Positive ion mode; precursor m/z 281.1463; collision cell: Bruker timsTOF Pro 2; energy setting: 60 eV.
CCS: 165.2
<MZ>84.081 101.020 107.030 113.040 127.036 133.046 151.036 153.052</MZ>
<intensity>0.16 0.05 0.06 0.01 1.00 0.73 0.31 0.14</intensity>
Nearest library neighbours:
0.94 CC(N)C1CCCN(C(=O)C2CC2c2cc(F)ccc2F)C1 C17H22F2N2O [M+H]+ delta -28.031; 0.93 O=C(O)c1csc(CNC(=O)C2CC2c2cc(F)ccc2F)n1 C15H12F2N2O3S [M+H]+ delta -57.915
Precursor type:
[M+H]+
Formulas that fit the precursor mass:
C15H18F2N2O (+1.1 ppm), C12H19F3N2O2 (-3.0 ppm), C12H25ClN2OS (+5.0 ppm), C10H18F6N2 (+5.7 ppm); 17 CHNOPSFCl formulas within 10 ppm
Neutral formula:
C15H18F2N2O
Fragment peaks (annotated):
151.036 C9H5F2+, 127.036 C7H5F2+, 84.081 C5H10N+
Structure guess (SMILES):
NC1CCCN(C(=O)C2CC2c2cc(F)ccc2F)C1
